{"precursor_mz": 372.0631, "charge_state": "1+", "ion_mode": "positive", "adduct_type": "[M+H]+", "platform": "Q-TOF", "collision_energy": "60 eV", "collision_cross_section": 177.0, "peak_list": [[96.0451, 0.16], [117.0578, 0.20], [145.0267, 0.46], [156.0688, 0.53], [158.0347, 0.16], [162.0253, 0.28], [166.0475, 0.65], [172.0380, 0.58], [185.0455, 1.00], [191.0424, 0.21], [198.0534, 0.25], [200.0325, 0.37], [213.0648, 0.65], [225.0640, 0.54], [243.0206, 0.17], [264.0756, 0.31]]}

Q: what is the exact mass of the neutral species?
371.0551
Formula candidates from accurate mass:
C18H14FN3OS2 (-1.1 ppm), C15H12F3N3O3S (+1.8 ppm), C10H13N9O3S2 (-6.6 ppm), C14H18N3O3PS2 (+8.4 ppm), C11H14ClF3N5O2P (+8.8 ppm); 158 CHNOPSFCl formulas within 10 ppm
Top-ranked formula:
C15H12F3N3O3S
Anyone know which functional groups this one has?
sulfone; benzene ring; imidazole; trifluoromethyl
Proposed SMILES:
Cc1cc(CS(=O)(=O)c2nccn2-c2ccc(C(F)(F)F)cc2)no1
